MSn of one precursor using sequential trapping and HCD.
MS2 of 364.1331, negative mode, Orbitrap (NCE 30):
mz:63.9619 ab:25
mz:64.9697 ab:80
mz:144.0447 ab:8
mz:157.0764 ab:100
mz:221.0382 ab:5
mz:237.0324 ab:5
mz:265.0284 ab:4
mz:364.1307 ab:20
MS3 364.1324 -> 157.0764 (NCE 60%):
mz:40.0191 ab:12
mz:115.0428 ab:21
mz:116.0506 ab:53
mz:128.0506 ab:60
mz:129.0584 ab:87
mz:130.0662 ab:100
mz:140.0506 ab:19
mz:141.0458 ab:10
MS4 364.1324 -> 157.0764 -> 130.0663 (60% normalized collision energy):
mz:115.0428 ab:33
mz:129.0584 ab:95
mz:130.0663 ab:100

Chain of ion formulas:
C17H22N3O4S- -(C7H13NO4S)-> C10H9N2- -(CHN)-> C9H8N-
How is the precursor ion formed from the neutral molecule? [M-H]-. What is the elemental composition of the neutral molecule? C17H23N3O4S. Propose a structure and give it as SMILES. CC1CCN(S(=O)(=O)NC(Cc2c[nH]c3ccccc23)C(=O)O)CC1.
